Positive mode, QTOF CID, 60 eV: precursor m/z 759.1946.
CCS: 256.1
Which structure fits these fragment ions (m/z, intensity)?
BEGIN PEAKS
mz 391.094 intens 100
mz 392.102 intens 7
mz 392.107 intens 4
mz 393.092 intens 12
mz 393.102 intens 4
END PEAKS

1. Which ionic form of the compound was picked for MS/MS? [2M+Na]+
2. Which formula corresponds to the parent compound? C16H20N2O6S
3. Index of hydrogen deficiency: 8
